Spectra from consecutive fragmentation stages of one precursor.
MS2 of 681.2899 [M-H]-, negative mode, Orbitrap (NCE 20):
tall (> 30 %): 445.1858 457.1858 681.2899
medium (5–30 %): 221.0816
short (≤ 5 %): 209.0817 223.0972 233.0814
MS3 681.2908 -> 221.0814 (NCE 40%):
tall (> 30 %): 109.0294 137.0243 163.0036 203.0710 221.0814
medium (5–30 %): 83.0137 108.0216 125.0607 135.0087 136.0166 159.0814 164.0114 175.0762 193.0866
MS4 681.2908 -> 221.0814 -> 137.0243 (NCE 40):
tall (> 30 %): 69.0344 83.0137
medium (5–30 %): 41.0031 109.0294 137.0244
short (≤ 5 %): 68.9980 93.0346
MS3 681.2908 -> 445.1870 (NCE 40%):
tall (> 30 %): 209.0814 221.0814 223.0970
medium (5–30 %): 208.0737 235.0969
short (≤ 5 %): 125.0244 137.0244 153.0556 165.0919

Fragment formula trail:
C37H45O12- -(C25H32O8)-> C12H13O4-
C37H45O12- -(C13H16O4)-> C24H29O8-
Formula: C37H46O12
Classification: Diarylheptanoids / Linear diarylheptanoids
Give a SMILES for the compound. CCCC(=O)c1c(O)c(Cc2c(O)c(Cc3c(O)c(C)c(OC)c(C(=O)CCC)c3O)c(O)c(C(=O)C(C)CC)c2O)c(O)c(C)c1OC
Proposed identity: Agrimol B
